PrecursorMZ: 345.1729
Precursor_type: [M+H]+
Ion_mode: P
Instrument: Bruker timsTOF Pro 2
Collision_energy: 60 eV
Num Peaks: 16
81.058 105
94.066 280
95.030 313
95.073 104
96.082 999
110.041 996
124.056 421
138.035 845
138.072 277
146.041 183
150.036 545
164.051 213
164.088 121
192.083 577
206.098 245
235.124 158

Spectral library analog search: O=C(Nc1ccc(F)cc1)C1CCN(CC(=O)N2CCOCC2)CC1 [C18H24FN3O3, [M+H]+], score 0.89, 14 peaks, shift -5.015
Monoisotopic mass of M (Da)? 344.1649
Deduce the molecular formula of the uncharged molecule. C18H21FN4O2
Precursor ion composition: C18H22FN4O2+
Fragment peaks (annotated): 192.083 C11H11FNO+; 150.036 C8H5FNO+; 138.072 C8H9FN+; 138.035 C7H5FNO+; 124.056 C7H7FN+; 110.041 C6H5FN+; 96.082 C6H10N+; 95.030 C6H4F+
Name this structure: 1-[(5-cyclopropyl-1,2,4-oxadiazol-3-yl)methyl]-N-(3-fluorophenyl)piperidine-4-carboxamide
Resolved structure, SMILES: O=C(Nc1cccc(F)c1)C1CCN(Cc2noc(C3CC3)n2)CC1
